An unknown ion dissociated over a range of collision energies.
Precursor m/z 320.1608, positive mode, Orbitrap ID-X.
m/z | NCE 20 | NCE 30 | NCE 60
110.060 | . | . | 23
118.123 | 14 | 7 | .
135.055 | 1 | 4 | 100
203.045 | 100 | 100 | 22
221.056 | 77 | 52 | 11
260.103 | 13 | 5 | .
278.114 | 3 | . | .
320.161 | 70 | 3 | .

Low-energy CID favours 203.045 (C10H7N2O3+), whereas high-energy CID favours 135.055 (C7H7N2O+).
What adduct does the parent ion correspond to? [M+H]+. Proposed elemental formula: C16H21N3O4. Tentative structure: C(=O)(NCCCOC(C)C)c1c(O)nc2cc(C)ccn2c1=O.
